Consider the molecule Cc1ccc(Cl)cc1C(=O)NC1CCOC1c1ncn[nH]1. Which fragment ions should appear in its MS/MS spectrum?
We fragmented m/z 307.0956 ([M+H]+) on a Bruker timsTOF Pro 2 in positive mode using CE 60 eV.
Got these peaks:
# mass/charge	RelativeIntensity	assignment
89.0393	24	C7H5+
99.0002	15
125.0157	100	C7H6Cl+
153.0105	6	C8H6ClO+
